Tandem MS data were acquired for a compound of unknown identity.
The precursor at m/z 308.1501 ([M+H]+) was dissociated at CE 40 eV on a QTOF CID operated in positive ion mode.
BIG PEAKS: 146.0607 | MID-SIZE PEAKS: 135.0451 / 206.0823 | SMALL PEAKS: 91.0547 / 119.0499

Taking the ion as [M+H]+, the neutral mass is 308.1501 - 1.0073 = 307.1428 Da.
Formula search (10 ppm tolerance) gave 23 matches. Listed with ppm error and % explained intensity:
C16H21NO5 +2.8 ppm, 100%
C14H18FN5O2 -5.3 ppm, 100%
C15H22N3O2P -7.0 ppm, 95%
C16H22ClN3O -7.5 ppm, 95%
Equal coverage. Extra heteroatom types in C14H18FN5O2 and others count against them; C16H21NO5 stands (+2.8 ppm, RDBE 7).
How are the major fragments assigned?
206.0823 C11H12NO3+, loss of C5H10O2
146.0607 C9H8NO+, loss of C7H14O4
135.0451 C8H7O2+, loss of C8H15NO3
119.0499 C8H7O+, loss of C8H15NO4
91.0547 C7H7+, loss of C9H15NO5; benzyl/tropylium
In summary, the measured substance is O=C(O)CCNC(=O)c1ccccc1COC1CCOCC1, of composition C16H21NO5.
